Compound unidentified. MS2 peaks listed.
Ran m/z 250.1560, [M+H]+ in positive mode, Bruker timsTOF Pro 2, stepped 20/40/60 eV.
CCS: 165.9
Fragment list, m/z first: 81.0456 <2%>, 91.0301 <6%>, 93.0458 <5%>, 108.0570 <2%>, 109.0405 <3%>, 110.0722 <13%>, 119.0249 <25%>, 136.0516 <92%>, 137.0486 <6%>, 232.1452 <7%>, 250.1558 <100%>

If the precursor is [M+H]+, then M = 250.1560 - 1.0073 = 249.1487 Da.
6 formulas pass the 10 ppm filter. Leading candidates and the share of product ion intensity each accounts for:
C11H24NO3P -2.6 ppm, 23%
C13H19N3O2 +4.0 ppm, 100%
C8H20ClN7 +7.4 ppm, 77%
Discriminating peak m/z 232.1452: C13H19N3O2 explains as C13H18N3O+; C8H20ClN7 has no candidate.
Chosen: C13H19N3O2. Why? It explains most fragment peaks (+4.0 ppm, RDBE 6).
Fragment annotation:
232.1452 C13H18N3O+, loss of water (H2O)
136.0516 C6H6N3O+, loss of C7H14O
119.0249 C6H3N2O+, loss of C7H17NO
110.0722 C5H8N3+, loss of C8H12O2
93.0458 C5H5N2+, loss of C8H15NO2
91.0301 C5H3N2+, loss of C8H17NO2
Structural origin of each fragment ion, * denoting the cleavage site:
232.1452 *CCC(C(=O)Nc1ccc(N)nc1)C(*)C(C)C
136.0516 *C(=O)Nc1ccc(N)nc1
119.0249 *C(=O)Nc1ccc(*)nc1
110.0722 *Nc1ccc(N)nc1
Formula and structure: C13H19N3O2; C(C)(C)C1OCCC1C(=O)Nc1ccc(N)nc1
